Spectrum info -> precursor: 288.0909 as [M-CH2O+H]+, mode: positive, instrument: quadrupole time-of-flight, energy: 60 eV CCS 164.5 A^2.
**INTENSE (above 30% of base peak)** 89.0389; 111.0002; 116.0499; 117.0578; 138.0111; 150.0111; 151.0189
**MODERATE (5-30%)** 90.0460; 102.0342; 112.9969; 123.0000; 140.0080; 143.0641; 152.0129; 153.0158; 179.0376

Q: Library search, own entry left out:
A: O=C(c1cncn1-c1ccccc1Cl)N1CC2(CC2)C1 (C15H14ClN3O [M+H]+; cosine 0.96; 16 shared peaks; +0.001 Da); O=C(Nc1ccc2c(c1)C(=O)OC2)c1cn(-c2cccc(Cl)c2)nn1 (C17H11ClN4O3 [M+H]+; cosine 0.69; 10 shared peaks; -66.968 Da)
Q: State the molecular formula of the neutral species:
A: C14H15N5O2S
Q: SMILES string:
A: CS(=O)(=O)c1ccc(CNc2ncnc3nc[nH]c23)cc1C
Q: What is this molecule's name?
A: N-[(4-methanesulfonyl-3-methylphenyl)methyl]-7H-purin-6-amine
